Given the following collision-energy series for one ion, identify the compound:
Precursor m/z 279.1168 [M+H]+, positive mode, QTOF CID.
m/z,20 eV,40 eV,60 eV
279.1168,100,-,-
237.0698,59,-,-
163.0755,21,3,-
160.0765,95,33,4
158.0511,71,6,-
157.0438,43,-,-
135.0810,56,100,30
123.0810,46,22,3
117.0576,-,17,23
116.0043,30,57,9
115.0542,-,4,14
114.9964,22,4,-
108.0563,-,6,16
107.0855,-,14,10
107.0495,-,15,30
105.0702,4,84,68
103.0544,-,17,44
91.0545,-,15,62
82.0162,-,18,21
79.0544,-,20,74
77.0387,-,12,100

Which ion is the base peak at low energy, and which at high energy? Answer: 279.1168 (C14H19N2O2S+) and 77.0387 (C6H5+), respectively.
fragments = 237.0698 C11H13N2O2S+; 158.0511 C6H10N2OS+; 157.0438 C6H9N2OS+; 135.0810 C9H11O+; 123.0810 C8H11O+; 116.0043 C3H4N2OS+; 115.0542 C9H7+; 114.9964 C3H3N2OS+
formula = C14H18N2O2S
smiles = CCCSc1nnc(COc2cc(C)ccc2C)o1
